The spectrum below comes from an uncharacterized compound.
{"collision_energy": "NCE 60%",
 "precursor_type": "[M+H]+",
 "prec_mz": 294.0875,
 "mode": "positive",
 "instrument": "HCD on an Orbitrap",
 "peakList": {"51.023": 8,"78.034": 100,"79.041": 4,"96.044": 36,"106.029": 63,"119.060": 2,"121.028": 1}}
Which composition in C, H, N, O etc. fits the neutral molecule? C16H11N3O3
Molecular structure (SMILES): O=C(NN=Cc1coc2ccccc2c1=O)c1cccnc1
Which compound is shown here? STAT5 Inhibitor
